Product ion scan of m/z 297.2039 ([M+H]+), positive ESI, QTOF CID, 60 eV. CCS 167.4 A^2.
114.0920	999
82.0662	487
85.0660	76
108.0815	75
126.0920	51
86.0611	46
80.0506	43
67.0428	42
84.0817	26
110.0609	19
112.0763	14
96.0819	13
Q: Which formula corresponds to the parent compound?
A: C13H24N6O2
Q: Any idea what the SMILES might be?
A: COCC1(C(N)=O)CCCN1Cc1nnnn1C(C)(C)C
